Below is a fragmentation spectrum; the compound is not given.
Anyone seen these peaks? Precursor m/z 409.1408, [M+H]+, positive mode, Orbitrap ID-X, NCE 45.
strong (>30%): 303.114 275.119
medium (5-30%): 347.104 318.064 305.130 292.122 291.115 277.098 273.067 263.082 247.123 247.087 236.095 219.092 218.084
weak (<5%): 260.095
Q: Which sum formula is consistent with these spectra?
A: C22H20N2O6
Q: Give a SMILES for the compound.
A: CCC1(O)C(=O)OCc2c1cc1n(c2=O)C(OCCO)c2cc3ccccc3nc2-1
